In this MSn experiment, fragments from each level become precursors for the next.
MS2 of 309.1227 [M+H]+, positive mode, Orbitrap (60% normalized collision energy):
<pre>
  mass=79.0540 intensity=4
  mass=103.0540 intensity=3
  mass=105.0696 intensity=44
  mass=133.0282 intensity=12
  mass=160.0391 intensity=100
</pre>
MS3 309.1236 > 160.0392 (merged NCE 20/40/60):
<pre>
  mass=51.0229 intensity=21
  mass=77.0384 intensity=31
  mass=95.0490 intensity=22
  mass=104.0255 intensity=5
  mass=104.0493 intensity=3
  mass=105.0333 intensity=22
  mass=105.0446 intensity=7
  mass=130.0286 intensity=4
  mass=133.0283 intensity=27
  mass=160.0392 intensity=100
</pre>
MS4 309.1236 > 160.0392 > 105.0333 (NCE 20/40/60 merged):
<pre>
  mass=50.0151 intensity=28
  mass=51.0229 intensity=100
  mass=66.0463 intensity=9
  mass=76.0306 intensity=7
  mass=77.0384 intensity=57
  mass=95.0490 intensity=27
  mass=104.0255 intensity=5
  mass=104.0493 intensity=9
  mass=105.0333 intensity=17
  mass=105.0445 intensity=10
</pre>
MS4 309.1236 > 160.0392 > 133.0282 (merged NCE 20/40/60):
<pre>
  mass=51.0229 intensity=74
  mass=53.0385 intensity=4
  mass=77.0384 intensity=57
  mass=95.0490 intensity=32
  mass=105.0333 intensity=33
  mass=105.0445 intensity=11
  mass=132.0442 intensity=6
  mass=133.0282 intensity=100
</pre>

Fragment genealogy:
C18H17N2O3+ -(C9H11NO)-> C9H6NO2+ -(C2HNO)-> C7H5O+
C18H17N2O3+ -(C9H11NO)-> C9H6NO2+ -(CHN)-> C8H5O2+
Predicted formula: C18H16N2O3. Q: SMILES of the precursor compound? O=C(CN1C(=O)c2ccccc2C1=O)NCCc1ccccc1.
